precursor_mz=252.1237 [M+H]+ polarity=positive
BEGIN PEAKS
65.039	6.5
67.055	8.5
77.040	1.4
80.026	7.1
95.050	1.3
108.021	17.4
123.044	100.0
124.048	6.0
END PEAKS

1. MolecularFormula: C13H17NO4
2. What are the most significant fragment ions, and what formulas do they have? 123.044 C7H7O2+; 108.021 C6H4O2+; 80.026 C5H4O+; 67.055 C5H7+; 65.039 C5H5+
3. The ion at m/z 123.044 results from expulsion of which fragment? C6H11NO2
4. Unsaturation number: 6
5. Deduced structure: CCc1ccc(C(=O)N2CCCC(C(=O)O)C2)o1
6. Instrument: Bruker timsTOF Pro 2
7. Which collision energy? 60 eV
8. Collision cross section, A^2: 155.5
